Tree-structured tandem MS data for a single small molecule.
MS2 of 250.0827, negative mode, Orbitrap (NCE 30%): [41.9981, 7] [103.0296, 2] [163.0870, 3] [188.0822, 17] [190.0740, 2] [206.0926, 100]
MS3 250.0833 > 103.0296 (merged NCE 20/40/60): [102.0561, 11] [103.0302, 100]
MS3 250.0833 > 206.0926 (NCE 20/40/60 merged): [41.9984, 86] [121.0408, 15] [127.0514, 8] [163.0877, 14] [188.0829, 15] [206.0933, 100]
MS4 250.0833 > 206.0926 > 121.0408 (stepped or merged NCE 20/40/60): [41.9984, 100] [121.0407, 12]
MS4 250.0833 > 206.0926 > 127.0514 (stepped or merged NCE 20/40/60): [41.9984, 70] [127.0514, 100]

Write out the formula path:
C11H12N3O4- -(C5H9NO4)-> C6H3N2-
C11H12N3O4- -(CO2)-> C10H12N3O2- -(C4H7NO)-> C6H5N2O-
C11H12N3O4- -(CO2)-> C10H12N3O2- -(C5H5N)-> C5H7N2O2-
Q: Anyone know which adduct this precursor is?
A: [M-H]-
Q: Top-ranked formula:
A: C11H13N3O4
Q: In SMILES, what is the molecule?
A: CC(C)(NC(=O)c1ccc(C(=O)O)cn1)C(N)=O
